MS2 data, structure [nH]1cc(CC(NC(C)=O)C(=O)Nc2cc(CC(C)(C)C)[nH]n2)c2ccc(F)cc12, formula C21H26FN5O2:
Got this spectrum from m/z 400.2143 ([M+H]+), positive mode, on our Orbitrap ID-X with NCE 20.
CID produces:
154.134 | 100 C8H16N3+; 219.093 | 5 C12H12FN2O+; 235.156 | 7 C12H19N4O+; 247.088 | 3 C13H12FN2O2+; 382.204 | 3 C21H25FN5O+
